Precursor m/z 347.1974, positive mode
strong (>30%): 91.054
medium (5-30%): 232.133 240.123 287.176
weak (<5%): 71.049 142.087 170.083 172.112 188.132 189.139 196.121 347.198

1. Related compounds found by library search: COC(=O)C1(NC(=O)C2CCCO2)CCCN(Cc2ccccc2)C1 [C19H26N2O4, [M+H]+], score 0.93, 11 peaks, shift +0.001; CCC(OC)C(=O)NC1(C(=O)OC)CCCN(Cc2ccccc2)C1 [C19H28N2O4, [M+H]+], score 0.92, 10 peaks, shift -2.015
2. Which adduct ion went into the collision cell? [M+NH4]+
3. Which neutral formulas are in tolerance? C17H25F2NOS (+3.3 ppm), C17H28FNS2 (-3.5 ppm), C17H20FN5O (-4.9 ppm), C10H22F3N7S (+8.0 ppm); 36 CHNOPSFCl formulas within 10 ppm
4. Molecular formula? C17H20FN5O
5. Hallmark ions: 91.054 = benzyl/tropylium
6. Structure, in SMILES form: O=C1NCCCC1N1CCn2c(Cc3ccccc3F)nnc2C1
7. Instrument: Bruker timsTOF Pro 2
8. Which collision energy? 40 eV
9. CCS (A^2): 181.9
